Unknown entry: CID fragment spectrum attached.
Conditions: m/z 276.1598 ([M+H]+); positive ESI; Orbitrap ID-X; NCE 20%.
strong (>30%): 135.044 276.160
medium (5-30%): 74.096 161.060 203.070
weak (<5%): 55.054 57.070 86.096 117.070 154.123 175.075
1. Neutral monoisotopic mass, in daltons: 275.1521
2. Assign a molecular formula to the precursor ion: C16H22NO3+
3. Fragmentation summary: 203.070 C12H11O3+; 135.044 C8H7O2+; 74.096 C4H12N+
4. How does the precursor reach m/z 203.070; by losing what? C4H11N
5. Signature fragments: 135.044 = methylenedioxybenzyl or methoxybenzoyl; 57.070 = butyl cation
6. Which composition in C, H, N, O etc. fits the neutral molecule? C16H21NO3
7. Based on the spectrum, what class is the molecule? Organoheterocyclic compounds > Benzodioxoles
8. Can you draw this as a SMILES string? CC(C)CNC(=O)C=CCCc1ccc2c(c1)OCO2
9. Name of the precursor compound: 4,5-Dihydropiperlonguminine
10. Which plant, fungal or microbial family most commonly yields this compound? Piperaceae
